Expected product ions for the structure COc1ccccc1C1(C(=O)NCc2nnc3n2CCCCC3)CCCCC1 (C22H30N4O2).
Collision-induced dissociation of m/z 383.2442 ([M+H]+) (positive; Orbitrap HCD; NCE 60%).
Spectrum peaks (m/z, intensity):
91.054 (18), 93.070 (8), 109.065 (9), 121.065 (100), 138.103 (7), 150.103 (12), 151.076 (2), 152.118 (3), 167.129 (9)
